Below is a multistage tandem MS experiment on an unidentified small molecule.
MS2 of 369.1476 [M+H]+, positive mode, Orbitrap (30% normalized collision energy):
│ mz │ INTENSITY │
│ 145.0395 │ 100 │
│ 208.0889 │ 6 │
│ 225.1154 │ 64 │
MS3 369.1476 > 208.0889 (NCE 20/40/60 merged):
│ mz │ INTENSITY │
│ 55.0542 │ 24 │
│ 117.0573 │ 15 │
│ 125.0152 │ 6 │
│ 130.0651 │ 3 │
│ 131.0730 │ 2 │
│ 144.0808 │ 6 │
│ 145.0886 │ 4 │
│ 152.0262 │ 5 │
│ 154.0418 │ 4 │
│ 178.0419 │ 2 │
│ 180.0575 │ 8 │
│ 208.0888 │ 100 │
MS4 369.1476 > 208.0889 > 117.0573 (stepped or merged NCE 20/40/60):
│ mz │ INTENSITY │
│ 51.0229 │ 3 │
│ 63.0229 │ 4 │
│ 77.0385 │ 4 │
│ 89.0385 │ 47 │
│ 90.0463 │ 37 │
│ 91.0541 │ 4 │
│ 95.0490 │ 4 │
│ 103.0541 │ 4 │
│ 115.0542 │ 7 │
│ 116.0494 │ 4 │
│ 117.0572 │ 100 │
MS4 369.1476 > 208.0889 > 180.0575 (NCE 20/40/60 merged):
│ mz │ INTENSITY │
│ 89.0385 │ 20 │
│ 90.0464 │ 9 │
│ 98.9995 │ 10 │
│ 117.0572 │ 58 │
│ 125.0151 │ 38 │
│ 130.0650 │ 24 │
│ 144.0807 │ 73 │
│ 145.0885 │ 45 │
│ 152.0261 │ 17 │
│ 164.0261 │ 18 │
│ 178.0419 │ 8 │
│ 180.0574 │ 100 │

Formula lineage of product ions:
C20H22ClN4O+ -(C8H7N3O)-> C12H15ClN+ -(C4H8Cl)-> C8H7N+
C20H22ClN4O+ -(C8H7N3O)-> C12H15ClN+ -(C2H4)-> C10H11ClN+
Formula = C20H21ClN4O
Smiles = Cc1ccc(Cl)cc1N1CCC(CNC(=O)c2c[nH]c3ncccc23)C1
